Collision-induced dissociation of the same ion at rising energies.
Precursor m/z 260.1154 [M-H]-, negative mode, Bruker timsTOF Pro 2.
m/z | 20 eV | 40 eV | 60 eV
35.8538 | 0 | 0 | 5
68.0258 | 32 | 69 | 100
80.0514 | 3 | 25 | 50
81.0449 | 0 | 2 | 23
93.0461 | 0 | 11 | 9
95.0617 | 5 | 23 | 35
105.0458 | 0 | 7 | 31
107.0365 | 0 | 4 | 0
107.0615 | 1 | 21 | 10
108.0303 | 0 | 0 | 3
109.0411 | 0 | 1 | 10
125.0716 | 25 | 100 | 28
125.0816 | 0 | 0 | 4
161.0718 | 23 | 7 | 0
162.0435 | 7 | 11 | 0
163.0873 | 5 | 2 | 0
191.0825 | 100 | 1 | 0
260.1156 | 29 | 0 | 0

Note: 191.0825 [C10H11N2O2-] is the top peak at low CE, replaced by 68.0258 [C2H2N3-] once the energy is high.
FRAGMENTS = 191.0825 C10H11N2O2-; 161.0718 C9H9N2O-; 125.0716 C6H9N2O-; 109.0411 C5H5N2O-; 107.0615 C6H7N2-; 105.0458 C6H5N2-; 95.0617 C5H7N2-; 93.0461 C5H5N2-
FORMULA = C12H15N5O2
NAME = 3-methyl-N-[(3R,4S)-4-(1H-1,2,3-triazol-1-yl)oxolan-3-yl]-1H-pyrrole-2-carboxamide
SMILES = Cc1cc[nH]c1C(=O)NC1COCC1n1ccnn1
